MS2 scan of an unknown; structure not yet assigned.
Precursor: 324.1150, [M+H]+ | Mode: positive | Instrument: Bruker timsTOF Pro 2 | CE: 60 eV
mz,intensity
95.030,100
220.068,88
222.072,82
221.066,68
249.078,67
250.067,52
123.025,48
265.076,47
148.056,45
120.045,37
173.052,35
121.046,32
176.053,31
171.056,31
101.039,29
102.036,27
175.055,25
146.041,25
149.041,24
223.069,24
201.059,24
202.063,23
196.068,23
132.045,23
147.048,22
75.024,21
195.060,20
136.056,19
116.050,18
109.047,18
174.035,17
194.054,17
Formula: C18H14FN3O2
Name: 4-(4-fluorophenyl)-3-(2-hydroxyphenyl)-5-methyl-1H,4H,5H,6H-pyrrolo[3,4-c]pyrazol-6-one
Smiles: CN1C(=O)c2[nH]nc(-c3ccccc3O)c2C1c1ccc(F)cc1
